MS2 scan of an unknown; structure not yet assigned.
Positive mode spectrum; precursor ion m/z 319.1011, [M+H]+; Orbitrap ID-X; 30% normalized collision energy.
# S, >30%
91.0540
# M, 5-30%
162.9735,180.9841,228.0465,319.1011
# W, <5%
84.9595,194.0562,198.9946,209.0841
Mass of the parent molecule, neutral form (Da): 318.0939. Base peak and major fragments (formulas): 228.0465 C11H8N4S+, 91.0540 C7H7+. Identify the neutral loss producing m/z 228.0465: C7H7. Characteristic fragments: 91.0540 = benzyl/tropylium. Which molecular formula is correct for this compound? C18H14N4S. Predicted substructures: thioether, benzene ring. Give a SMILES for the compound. c1cccc(-c2ccc3nnc(SCc4ccccc4)n3n2)c1.
